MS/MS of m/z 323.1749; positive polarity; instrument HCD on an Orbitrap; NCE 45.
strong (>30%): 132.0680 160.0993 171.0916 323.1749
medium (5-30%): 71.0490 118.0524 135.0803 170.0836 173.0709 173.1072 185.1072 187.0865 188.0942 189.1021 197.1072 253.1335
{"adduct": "[M+H]+", "formula": "C20H22N2O2", "smiles": "Cc1ccccc1OCCn1c(C2CCCO2)nc2ccccc21"}
